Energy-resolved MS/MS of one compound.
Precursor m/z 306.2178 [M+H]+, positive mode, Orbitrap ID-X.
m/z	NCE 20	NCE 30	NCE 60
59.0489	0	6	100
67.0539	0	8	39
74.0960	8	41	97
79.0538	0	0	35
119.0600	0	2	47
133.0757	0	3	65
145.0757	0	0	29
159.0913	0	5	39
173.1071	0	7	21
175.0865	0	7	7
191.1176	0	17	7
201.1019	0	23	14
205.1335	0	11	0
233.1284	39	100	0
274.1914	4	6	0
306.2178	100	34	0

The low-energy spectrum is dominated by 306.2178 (C17H28N3O2+), the high-energy spectrum by 59.0489 (C3H7O+).
- Which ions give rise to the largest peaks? 233.1284 C13H17N2O2+, 205.1335 C12H17N2O+, 201.1019 C12H13N2O+, 191.1176 C11H15N2O+, 173.1071 C11H13N2+, 159.0913 C10H11N2+, 145.0757 C9H9N2+, 133.0757 C8H9N2+
- Molecular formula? C17H27N3O2
- What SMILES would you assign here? CCN(CC)C(=O)C1C2CCC1(c1ccnn1CCOC)C2
- What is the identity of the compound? N,N-diethyl-1-[1-(2-methoxyethyl)-1H-pyrazol-5-yl]bicyclo[2.1.1]hexane-5-carboxamide
